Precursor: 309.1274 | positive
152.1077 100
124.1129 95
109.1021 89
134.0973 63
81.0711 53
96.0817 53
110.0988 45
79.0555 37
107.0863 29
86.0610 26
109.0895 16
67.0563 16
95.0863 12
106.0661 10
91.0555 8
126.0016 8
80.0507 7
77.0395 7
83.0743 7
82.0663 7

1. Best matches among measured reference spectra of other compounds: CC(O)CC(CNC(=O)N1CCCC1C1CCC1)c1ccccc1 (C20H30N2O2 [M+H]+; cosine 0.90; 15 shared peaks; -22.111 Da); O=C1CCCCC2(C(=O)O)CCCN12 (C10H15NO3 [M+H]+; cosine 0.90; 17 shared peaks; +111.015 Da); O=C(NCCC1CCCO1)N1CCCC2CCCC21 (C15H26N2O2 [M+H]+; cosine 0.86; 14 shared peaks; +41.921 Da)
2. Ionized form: [M+H]+
3. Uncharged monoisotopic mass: 308.1195
4. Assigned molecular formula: C15H20N2O3S
5. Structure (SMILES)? COC(=O)c1csc(NC(=O)N2CCCC2C2CCC2)c1
6. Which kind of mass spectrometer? Bruker timsTOF Pro 2
7. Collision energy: 40 eV
8. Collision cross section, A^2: 176.7
